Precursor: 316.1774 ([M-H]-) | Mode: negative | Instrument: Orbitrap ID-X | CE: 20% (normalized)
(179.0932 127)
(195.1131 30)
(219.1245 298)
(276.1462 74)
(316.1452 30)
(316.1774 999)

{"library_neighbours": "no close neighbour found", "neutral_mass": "317.1852", "candidate_formulas": "C11H24ClN9 (+1.1 ppm), C16H23N5O2 (-1.6 ppm), C15H27NO6 (+2.6 ppm); 8 CHNOPSFCl formulas within 5 ppm", "formula": "C16H23N5O2", "fragments": "276.1462 C13H18N5O2-; 219.1245 C11H15N4O-; 179.0932 C8H11N4O-", "smiles": "O=C(CC1CCCC(=O)N1)NCc1nnc(C2CC2)n1C1CC1"}
